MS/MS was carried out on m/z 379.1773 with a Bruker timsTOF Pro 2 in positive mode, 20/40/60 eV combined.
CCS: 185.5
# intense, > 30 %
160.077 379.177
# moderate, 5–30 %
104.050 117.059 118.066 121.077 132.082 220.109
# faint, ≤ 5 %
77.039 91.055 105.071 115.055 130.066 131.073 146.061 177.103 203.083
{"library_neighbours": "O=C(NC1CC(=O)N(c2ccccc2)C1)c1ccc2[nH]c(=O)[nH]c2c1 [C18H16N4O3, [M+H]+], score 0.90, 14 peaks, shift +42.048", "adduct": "[M+H]+", "neutral_mass": "378.1692", "candidate_formulas": "C14H28F2O9 (-0.3 ppm), C14H22N10OS (+0.4 ppm), C21H22N4O3 (+2.2 ppm), C16H30F4OS2 (+6.9 ppm); 88 CHNOPSFCl formulas within 10 ppm", "formula": "C21H22N4O3", "precursor_ion": "C21H23N4O3+", "fragments": "160.077 C10H10NO+, 132.082 C9H10N+, 121.077 C7H9N2+", "diagnostic_ions": "77.039 = phenyl", "smiles": "CN1C(=O)CC(C(=O)NC2CC(=O)N(c3ccccc3)C2)C1c1cccnc1", "name": "rac-(2R,3R)-1-methyl-5-oxo-N-(5-oxo-1-phenylpyrrolidin-3-yl)-2-(pyridin-3-yl)pyrrolidine-3-carboxamide"}
